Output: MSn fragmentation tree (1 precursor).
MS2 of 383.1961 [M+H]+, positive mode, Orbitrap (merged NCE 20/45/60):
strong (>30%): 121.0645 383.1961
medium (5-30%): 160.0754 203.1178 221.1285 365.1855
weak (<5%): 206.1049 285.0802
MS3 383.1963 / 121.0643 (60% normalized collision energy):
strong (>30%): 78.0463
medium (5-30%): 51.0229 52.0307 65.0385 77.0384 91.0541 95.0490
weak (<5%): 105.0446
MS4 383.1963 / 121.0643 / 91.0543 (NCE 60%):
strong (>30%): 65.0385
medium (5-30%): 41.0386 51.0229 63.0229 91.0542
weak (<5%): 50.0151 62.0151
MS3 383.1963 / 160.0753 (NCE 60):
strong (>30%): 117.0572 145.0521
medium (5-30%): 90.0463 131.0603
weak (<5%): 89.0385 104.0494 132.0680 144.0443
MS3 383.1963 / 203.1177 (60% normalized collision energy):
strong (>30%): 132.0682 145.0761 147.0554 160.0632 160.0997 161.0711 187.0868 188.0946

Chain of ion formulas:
C22H27N2O4+, minus C14H18N2O3 gives C8H9O+, minus CH2O gives C7H7+
C22H27N2O4+, minus C12H17NO3 gives C10H10NO+
C22H27N2O4+, minus C10H12O3 gives C12H15N2O+
formula	C22H26N2O4
smiles	COc1ccc(CCC(=O)Nc2ccc(OC)c(N3CCCCC3=O)c2)cc1
